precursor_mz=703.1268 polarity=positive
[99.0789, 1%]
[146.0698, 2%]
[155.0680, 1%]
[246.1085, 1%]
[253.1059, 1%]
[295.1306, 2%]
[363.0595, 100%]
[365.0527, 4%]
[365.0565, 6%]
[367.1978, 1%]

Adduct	[2M+Na]+
Formula	C15H14F2N2O3S
Name	3-{[(2,6-difluorophenyl)methanesulfonamido]methyl}benzamide
Smiles	NC(=O)c1cccc(CNS(=O)(=O)Cc2c(F)cccc2F)c1
Instrument	Bruker timsTOF Pro 2
Collision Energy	40 eV
Ccs	235.2
